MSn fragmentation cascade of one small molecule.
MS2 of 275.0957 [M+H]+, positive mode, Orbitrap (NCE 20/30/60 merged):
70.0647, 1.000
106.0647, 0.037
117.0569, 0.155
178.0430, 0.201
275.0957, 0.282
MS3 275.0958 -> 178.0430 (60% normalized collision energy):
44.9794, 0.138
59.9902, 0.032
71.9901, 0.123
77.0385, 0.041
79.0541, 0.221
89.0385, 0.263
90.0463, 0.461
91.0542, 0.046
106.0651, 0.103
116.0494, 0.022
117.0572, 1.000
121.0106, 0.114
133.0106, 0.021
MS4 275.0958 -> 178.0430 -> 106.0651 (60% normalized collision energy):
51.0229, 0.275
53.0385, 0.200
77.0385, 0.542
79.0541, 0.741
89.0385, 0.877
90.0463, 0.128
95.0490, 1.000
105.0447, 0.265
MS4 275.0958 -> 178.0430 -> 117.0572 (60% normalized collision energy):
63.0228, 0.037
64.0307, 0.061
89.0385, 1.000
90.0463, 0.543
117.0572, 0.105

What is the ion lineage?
C13H15N4OS+ -(C5H7NO)-> C8H8N3S+
1. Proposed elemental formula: C13H14N4OS
2. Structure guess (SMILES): O=C(Nc1snnc1-c1ccccc1)C1CCCN1
